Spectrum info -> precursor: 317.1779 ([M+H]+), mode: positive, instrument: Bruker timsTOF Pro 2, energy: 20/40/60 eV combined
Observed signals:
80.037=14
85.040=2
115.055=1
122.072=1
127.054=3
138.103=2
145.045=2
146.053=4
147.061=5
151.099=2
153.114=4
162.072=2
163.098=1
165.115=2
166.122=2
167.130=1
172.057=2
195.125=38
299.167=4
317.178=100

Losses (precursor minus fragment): H2O (water) to 299.167. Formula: C17H21FN4O. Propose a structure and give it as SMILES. CCc1nnc(N2CC(O)CC2c2cccc(F)c2)nc1CC.
